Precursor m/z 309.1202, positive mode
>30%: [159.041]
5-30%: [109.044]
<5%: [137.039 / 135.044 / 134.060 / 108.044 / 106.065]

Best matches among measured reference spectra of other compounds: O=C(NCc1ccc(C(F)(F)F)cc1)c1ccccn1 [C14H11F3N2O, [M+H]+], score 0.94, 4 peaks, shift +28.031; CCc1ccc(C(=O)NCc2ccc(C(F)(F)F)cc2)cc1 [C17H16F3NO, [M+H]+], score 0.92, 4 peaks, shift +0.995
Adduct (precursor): [M+H]+
Possible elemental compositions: C13H22ClFN2OS (+1.2 ppm), C16H15F3N2O (-2.4 ppm), C11H21N2O6P (-2.6 ppm); 20 CHNOPSFCl formulas within 5 ppm
Which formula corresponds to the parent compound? C16H15F3N2O
Assign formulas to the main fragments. 159.041 C8H6F3+, 109.044 C7H6F+
Notes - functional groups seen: tertiary amine, benzene ring, pyridine, trifluoromethyl
Which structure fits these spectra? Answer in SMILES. FC(F)(F)c1ccccc1CN1CC(Oc2ccncc2)C1
Instrument: Orbitrap ID-X
Which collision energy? NCE 60
